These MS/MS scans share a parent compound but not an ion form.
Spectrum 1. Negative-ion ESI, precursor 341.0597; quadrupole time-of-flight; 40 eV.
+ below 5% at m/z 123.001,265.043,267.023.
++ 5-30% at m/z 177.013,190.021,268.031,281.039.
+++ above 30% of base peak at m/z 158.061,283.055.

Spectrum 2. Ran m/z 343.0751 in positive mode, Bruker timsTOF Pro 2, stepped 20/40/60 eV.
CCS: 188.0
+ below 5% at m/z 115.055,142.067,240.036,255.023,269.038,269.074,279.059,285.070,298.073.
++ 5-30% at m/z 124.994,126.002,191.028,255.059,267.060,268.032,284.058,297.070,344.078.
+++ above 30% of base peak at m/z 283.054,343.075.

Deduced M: 342.0670 from 341.0597 as [M-H]-, 342.0678 from 343.0751 as [M+H]+.
{"formula": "C17H14N2O4S", "fragments": "from the [M-H]- precursor, 283.055 C15H11N2O2S-; 281.039 C15H9N2O2S-; 268.031 C14H8N2O2S-; 190.021 C9H6N2OS-; 177.013 C8H5N2OS-", "smiles": "CC(=Cc1ccc(OCC(=O)O)cc1)c1nc2sccc2c(=O)[nH]1"}
